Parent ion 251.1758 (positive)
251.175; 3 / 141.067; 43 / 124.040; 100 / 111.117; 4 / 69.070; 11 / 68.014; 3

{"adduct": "[M+H]+", "candidate_formulas": "C14H22N2O2 (+1.6 ppm), C12H27O3P (-5.0 ppm), C7H19FN8O (+7.7 ppm); 7 CHNOPSFCl formulas within 10 ppm", "formula": "C14H22N2O2", "precursor_ion": "C14H23N2O2+", "rdbe": "5", "smiles": "c1(CC)ocnc1C(=O)NC1CCCC(C)CC1", "name": "5-ethyl-N-(4-methylcycloheptyl)-1,3-oxazole-4-carboxamide", "instrument": "Bruker timsTOF Pro 2", "collision_energy": "stepped 20/40/60 eV", "ccs": "159.8"}
